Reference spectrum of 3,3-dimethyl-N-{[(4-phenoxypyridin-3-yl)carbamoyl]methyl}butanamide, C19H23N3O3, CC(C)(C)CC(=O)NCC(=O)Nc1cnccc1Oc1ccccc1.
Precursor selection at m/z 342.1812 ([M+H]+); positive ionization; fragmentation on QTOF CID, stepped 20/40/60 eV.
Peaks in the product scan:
99.0804 8 C6H11O+
104.0498 3
110.0474 3 C5H6N2O+
111.0556 3 C5H7N2O+
121.0400 4 C6H5N2O+
128.1072 3 C7H14NO+
150.0666 6 C7H8N3O+
156.1021 3 C8H14NO2+
187.0872 100 C11H11N2O+
199.0870 21 C12H11N2O+
244.1085 75 C13H14N3O2+
342.1813 77 C19H24N3O3+
